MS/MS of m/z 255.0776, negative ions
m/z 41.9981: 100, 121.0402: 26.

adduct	[M-H]-
neutral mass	256.0848
candidate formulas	C14H12N2O3 (+0.3 ppm), C6H14ClFN6O2 (-0.8 ppm), C12H14F2N2S (+1.2 ppm), C8H18Cl2N4O (-3.5 ppm); 12 CHNOPSFCl formulas within 5 ppm
formula	C14H12N2O3
diagnostic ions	41.9981 = cyanate
smiles	O=C(O)c1cccc(CNC(=O)c2ccccn2)c1
instrument	Orbitrap ID-X
collision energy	NCE 60%
